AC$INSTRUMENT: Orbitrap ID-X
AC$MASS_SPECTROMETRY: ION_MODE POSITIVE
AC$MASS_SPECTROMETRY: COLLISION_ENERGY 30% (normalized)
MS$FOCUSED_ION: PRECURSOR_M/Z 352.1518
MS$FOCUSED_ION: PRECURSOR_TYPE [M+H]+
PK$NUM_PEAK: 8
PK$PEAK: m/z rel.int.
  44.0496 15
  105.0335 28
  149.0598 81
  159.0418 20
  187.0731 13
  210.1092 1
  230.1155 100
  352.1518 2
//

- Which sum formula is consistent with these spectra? C19H20F3NO2
- Proposed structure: CC(Cc1cccc(C(F)(F)F)c1)NCCOC(=O)c1ccccc1
- What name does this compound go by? benfluorex
